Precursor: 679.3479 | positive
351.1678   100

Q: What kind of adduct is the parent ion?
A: [2M+Na]+
Q: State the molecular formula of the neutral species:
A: C19H24N2O3
Q: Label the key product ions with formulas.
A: 351.1678 C19H24N2NaO3+
Q: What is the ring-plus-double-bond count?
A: 9
Q: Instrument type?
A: Bruker timsTOF Pro 2
Q: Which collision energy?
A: stepped 20/40/60 eV
Q: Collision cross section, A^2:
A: 258.2
